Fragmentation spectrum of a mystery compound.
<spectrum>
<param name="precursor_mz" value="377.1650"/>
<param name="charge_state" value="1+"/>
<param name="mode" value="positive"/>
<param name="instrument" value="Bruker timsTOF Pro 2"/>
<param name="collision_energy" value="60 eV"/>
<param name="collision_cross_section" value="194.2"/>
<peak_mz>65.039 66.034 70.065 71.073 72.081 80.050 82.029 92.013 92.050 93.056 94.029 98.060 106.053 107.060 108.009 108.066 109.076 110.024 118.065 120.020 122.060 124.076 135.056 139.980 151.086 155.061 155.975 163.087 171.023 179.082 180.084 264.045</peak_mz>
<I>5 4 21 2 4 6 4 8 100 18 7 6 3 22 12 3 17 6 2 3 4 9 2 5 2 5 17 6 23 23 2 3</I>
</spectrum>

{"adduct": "[M+H]+", "neutral_mass": "376.1569", "precursor_ion": "C18H25N4O3S+", "fragments": "155.975 C5H2NO3S+; 109.076 C6H9N2+; 107.060 C6H7N2+; 92.050 C6H6N+; 70.065 C4H8N+", "diagnostic_ions": "70.065 = pyrrolinium (proline/pyrrolidine immonium)", "formula": "C18H24N4O3S", "rdbe": "9", "groups": "amide, sulfonamide, pyridine, pyrrolidine", "smiles": "CC(C)N(Cc1ccccn1)S(=O)(=O)c1c[nH]c(C(=O)N2CCCC2)c1"}
